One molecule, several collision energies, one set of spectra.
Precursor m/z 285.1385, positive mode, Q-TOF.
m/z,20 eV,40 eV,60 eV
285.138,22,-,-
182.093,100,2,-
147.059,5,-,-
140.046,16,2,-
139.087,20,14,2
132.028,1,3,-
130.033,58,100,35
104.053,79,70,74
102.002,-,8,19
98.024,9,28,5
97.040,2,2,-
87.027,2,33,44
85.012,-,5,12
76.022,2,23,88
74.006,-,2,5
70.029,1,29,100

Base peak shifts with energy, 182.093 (C8H12N3O2+) first, then 70.029 (C3H4NO+) at the top of the ramp.
Adduct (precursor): [M+H]+
Which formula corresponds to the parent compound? C12H20N4O2S
Which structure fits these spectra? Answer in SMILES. CC(C)c1noc(CCNC(=O)N2CCSCC2)n1
